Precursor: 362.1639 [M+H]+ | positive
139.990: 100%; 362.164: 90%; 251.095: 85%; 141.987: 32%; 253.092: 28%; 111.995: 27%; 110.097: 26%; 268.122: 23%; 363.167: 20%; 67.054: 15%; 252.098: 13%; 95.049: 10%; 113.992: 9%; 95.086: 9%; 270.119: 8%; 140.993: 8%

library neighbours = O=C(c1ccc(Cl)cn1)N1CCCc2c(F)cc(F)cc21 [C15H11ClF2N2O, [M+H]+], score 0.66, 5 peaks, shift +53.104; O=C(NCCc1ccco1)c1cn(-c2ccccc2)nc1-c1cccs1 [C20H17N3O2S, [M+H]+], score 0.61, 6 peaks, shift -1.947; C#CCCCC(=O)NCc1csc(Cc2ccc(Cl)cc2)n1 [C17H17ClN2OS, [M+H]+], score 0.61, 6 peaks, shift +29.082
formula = C19H24ClN3O2
smiles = O=C(NC1CCCCCN(C(=O)c2ccncc2Cl)C1)C1CC12CC2
instrument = Bruker timsTOF Pro 2
collision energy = stepped 20/40/60 eV
ccs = 186.8
